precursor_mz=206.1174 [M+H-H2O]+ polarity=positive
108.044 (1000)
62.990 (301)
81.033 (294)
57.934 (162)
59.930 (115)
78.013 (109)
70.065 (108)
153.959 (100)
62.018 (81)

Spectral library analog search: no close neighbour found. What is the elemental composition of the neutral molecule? C12H17NO3. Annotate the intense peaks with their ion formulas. 108.044 C6H6NO+; 70.065 C4H8N+. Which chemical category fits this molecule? Benzenoids > Benzene and substituted derivatives > Anilides. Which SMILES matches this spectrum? CCOc1ccc(NC(=O)CC(C)O)cc1. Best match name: Bucetin. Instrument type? Orbitrap ID-X. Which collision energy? 60% (normalized).
